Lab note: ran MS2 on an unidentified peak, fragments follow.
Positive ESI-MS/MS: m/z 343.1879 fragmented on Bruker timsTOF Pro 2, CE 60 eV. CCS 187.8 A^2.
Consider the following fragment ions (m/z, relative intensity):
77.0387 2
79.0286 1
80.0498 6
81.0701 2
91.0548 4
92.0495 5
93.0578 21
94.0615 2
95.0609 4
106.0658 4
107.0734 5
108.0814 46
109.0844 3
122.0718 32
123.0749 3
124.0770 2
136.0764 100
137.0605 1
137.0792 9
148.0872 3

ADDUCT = [M+H]+
FORMULA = C17H22N6O2
SMILES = Cc1cc(C)c(CNC(=O)N2CCN(c3ncccn3)CC2)c(=O)[nH]1
